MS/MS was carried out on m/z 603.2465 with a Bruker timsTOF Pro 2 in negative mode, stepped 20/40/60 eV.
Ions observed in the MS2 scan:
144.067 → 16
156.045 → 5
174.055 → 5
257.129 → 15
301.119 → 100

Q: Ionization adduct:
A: [2M-H]-
Q: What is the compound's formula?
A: C16H18N2O4
Q: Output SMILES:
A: O=C(Cc1c[nH]c2ccccc12)N1CCOC(CC(=O)O)C1
